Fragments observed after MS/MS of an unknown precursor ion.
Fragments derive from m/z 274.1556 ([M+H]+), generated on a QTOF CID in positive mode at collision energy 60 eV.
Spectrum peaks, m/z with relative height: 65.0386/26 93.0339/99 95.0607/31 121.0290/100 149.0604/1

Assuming [M+H]+, subtracting the adduct gives 274.1556 - 1.0073 = 273.1483 Da for the neutral.
Elemental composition C15H19N3O2 (+2.2 ppm, RDBE 8), picked from 12 formulas within 10 ppm.
Taking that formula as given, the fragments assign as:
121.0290 C7H5O2+, loss of C8H15N3
95.0607 C5H7N2+, loss of C10H13NO2
93.0339 C6H5O+, loss of C9H15N3O
65.0386 C5H5+, loss of C10H15N3O2
For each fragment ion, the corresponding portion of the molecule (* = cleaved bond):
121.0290 *Oc1ccc(C(*)=O)cc1
95.0607 *Cc1nccn1C
93.0339 *Oc1ccc(*)cc1
ID: c1cnc(CN(C)C(=O)c2ccc(OCC)cc2)n1C  FORMULA: C15H19N3O2
